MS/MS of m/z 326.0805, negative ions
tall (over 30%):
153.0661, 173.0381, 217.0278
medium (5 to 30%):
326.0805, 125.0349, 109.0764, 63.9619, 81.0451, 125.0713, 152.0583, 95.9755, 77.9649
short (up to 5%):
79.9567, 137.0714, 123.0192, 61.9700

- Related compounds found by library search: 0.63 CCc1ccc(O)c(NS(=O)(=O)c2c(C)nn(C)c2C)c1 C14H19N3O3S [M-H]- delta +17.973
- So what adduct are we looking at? [M-H]-
- Which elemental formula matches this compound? C13H17N3O5S
- Fragment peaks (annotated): 217.0278 C7H9N2O4S-; 173.0381 C6H9N2O2S-; 153.0661 C7H9N2O2-
- Annotated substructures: ester, sulfonamide
- Structure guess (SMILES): CCN1C=C(C(=O)OCc2c(C)noc2C)C(C)=NS1(=O)=O
- What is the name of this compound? (3,5-DIMETHYL-4-ISOXAZOLYL)METHYL 2-ETHYL-5-METHYL-2H-1,2,6-THIADIAZINE-4-CARBOXYLATE 1,1-DIOXIDE
- Instrument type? Orbitrap ID-X
- Energy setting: 30% (normalized)
